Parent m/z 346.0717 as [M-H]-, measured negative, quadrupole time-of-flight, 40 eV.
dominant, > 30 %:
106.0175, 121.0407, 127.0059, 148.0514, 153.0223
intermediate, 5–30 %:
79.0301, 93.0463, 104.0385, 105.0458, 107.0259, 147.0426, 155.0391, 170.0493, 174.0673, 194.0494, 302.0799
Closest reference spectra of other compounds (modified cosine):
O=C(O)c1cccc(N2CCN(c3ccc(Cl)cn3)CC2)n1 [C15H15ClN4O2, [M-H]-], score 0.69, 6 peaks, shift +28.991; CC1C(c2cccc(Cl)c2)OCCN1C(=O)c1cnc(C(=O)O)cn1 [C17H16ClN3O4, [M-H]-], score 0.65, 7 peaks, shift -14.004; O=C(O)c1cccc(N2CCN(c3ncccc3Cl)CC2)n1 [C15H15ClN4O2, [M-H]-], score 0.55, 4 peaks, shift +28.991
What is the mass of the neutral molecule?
347.0785
So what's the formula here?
C15H14ClN5O3
What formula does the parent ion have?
C15H13ClN5O3-
Give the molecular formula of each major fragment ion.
174.0673 C9H8N3O-; 153.0223 C7H6ClN2-; 148.0514 C7H6N3O-; 127.0059 C5H4ClN2-; 105.0458 C6H5N2-; 104.0385 C6H4N2-; 93.0463 C5H5N2-; 79.0301 C4H3N2-
Output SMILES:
O=C(O)c1cnc(C(=O)N2CCN(c3ccc(Cl)cn3)CC2)cn1
Annotated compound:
5-[4-(5-chloropyridin-2-yl)piperazine-1-carbonyl]pyrazine-2-carboxylic acid
